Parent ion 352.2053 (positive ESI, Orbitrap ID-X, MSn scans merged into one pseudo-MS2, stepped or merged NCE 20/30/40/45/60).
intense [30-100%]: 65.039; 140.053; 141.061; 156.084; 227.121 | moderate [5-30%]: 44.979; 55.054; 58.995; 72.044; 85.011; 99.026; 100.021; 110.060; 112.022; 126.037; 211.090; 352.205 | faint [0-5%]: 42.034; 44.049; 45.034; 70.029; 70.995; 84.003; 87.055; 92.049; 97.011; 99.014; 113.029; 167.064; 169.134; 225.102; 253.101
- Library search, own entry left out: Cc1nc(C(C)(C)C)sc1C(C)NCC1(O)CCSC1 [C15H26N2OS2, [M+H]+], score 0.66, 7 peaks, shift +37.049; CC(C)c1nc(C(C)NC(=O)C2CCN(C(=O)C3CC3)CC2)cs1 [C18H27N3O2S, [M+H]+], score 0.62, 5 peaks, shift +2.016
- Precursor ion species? [M+H]+
- Mass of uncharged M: 351.1980
- Formulas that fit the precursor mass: C18H29N3O2S (-0.1 ppm), C16H23F2N7 (-0.8 ppm), C16H31FNO4P (+1.6 ppm), C11H29N9S2 (-2.0 ppm), C11H26FN9OS (+4.3 ppm); 17 CHNOPSFCl formulas within 5 ppm
- what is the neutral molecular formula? C18H29N3O2S
- Output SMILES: N1(C(=O)NC2CCCCC2)CCOC(c2nc(C(C)(C)C)cs2)C1
